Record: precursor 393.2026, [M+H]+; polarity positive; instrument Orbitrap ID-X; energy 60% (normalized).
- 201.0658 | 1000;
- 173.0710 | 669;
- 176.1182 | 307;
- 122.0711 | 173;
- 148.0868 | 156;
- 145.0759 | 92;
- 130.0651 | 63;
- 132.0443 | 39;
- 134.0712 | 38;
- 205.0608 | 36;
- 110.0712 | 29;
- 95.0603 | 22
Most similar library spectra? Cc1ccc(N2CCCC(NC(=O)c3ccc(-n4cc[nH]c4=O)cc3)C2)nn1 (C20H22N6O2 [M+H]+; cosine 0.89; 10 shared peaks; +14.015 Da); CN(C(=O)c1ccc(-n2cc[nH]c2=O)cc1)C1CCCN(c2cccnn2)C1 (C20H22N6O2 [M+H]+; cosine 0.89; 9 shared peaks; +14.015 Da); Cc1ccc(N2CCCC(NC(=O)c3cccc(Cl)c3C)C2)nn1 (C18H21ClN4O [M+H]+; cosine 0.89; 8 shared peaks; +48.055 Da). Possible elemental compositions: C21H24N6O2 (-1.9 ppm), C14H29FN8S2 (+3.2 ppm), C16H32F3O5P (+3.5 ppm), C12H31F2N6O2PS (+4.7 ppm), C18H25FN6O3 (-4.8 ppm); 48 CHNOPSFCl formulas within 5 ppm. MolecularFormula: C21H24N6O2. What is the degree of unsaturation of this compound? 13. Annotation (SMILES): c1(C)c[nH]c(=O)n1-c1ccc(C(=O)NC2CCCN(c3ccc(C)nn3)C2)cc1.
